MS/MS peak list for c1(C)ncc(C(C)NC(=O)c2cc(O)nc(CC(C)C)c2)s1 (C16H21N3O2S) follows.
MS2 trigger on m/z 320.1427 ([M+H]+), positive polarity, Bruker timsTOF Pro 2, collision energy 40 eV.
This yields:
85.0112 10
94.0290 7 C5H4NO+
100.0216 19 C4H6NS+
105.0700 4
107.0861 7
126.0376 49 C6H8NS+
132.0813 8 C9H10N+
136.0399 4 C7H6NO2+
152.0584 40 C7H8N2O2+
160.0762 7 C10H10NO+
177.1027 6 C10H13N2O+
178.0867 9 C10H12NO2+
179.0828 4 C9H11N2O2+
193.1340 5 C11H17N2O+
195.1135 100 C10H15N2O2+
221.1293 4 C12H17N2O2+
